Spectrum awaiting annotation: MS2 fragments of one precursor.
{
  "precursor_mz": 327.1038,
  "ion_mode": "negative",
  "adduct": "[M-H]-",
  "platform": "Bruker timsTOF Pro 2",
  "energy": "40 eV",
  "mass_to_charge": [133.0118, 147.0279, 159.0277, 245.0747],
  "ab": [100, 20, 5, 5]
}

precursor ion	C15H15N6OS-
formula	C15H16N6OS
rdbe	11
name	1-(1-benzothiophene-2-carbonyl)-4-[(1H-1,2,3,4-tetrazol-5-yl)methyl]piperazine
smiles	O=C(c1cc2ccccc2s1)N1CCN(Cc2nnn[nH]2)CC1
